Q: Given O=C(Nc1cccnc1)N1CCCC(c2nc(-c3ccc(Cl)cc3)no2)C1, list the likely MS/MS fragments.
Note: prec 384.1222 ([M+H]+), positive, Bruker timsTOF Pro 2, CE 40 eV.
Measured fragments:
over 30%	121.040 [C6H5N2O+]
5 to 30%	84.081 [C5H10N+], 179.001 [C8H4ClN2O+]
up to 5%	112.076 [C6H10NO+], 165.022 [C8H6ClN2+], 262.075 [C13H13ClN3O+], 264.090 [C13H15ClN3O+]
Collision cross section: 187.7
